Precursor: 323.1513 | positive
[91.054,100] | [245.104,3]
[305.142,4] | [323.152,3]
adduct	[M+H]+
formula	C18H18N4O2
groups	lactam, benzene ring, pyrazole
smiles	O=C1CC(Cn2ccn3nccc3c2=O)CN1Cc1ccccc1
instrument	Orbitrap ID-X
collision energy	30% (normalized)
